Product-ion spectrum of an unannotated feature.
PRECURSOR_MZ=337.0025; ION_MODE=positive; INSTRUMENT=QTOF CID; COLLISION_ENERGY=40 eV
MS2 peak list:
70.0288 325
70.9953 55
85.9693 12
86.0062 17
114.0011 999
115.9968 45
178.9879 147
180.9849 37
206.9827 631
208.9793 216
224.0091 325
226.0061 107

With [M+H]+ as the ion type, we get M = 337.0025 - 1.0073 = 335.9952.
113 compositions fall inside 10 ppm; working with C12H8ClF3N2O2S (+1.5 ppm; RDBE 8).
Main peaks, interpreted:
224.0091 C8H6ClF3NO+, loss of C4H3NOS
114.0011 C4H4NOS+, loss of C8H5ClF3NO
Explained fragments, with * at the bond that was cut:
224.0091 *NC(=O)c1cc(Cl)cc(C(F)(F)F)c1
114.0011 *Cc1csc(=O)[nH]1
Pretty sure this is O=C(NCc1csc(=O)[nH]1)c1cc(Cl)cc(C(F)(F)F)c1 - formula checks out as C12H8ClF3N2O2S.
